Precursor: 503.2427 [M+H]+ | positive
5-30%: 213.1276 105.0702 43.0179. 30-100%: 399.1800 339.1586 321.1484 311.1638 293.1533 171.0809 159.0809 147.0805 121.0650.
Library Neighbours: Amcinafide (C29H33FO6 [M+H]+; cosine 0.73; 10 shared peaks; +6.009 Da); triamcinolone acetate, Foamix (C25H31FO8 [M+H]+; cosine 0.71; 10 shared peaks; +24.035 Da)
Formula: C28H35FO7
Class: Lipids and lipid-like molecules > Steroids and steroid derivatives > Pregnane steroids
Name: amcinonide
Smiles: CC(=O)OCC(=O)C12OC3(CCCC3)OC1CC1C3CCC4=CC(=O)C=CC4(C)C3(F)C(O)CC12C
Instrument: Orbitrap ID-X
Collision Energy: stepped or merged NCE 15/20/60
